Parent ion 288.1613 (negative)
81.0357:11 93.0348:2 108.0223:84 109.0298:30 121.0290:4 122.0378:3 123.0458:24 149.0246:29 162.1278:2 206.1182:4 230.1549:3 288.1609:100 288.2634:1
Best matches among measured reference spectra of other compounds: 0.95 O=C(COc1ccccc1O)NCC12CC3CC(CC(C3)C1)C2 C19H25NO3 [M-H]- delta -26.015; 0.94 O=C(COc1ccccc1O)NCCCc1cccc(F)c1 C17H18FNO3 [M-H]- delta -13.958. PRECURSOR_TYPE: [M-H]-. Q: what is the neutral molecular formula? C17H23NO3. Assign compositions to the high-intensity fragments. 206.1182 C12H16NO2-, 149.0246 C8H5O3-, 123.0458 C7H7O2-, 121.0290 C7H5O2-, 109.0298 C6H5O2-, 108.0223 C6H4O2-, 81.0357 C5H5O-. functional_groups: amide; phenol; benzene ring. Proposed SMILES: CC(NC(=O)COc1ccccc1O)C1CC2CCC1C2. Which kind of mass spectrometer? Bruker timsTOF Pro 2. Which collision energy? stepped 20/40/60 eV. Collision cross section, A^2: 170.3.
